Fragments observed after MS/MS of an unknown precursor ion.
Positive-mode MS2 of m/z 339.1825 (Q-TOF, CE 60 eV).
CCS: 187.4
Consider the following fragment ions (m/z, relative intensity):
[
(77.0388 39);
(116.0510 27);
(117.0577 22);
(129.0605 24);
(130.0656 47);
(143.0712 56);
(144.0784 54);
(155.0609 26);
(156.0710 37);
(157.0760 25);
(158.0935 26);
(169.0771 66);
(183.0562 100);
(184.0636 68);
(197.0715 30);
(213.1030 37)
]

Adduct [M+H]+ -> M = 339.1825 - 1.0073 = 338.1752 Da
Of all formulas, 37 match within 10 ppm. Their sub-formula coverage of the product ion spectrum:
C19H22N4O2 +2.8 ppm, 71%
C9H20F2N10O2 +4.0 ppm, 64%
C14H23ClN8 +5.3 ppm, 59%
Given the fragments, C19H22N4O2 is the most plausible formula (+2.8 ppm; RDBE 11).
Proposed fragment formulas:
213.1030 C13H13N2O+, loss of C6H10N2O
184.0636 C11H8N2O+, loss of C8H15N2O
183.0562 C11H7N2O+, loss of C8H16N2O
169.0771 C11H9N2+, loss of C8H14N2O2
77.0388 C6H5+, loss of C13H18N4O2; phenyl
Annotated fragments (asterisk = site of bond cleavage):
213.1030 *C(=O)c1cnn(-c2ccccc2)c1CCC
184.0636 *Cc1c(C(*)=O)cnn1-c1ccccc1
183.0562 *Cc1c(C(*)=O)cnn1-c1ccccc1
169.0771 *CCc1c(*)cnn1-c1ccccc1
The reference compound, CCCc1c(C(=O)NCc2nc(C)c(C)o2)cnn1-c1ccccc1, has the formula C19H22N4O2.
